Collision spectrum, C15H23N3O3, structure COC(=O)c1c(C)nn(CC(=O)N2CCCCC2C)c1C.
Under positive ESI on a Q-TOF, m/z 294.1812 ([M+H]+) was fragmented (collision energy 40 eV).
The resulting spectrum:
98.097 13 C6H12N+
100.112 2 C6H14N+
108.045 3 C6H6NO+
109.076 2 C6H9N2+
112.113 7 C7H14N+
135.056 11 C7H7N2O+
138.055 7 C7H8NO2+
167.082 100 C8H11N2O2+
262.156 6 C14H20N3O2+
294.181 3 C15H24N3O3+
CCS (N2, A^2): 173.2
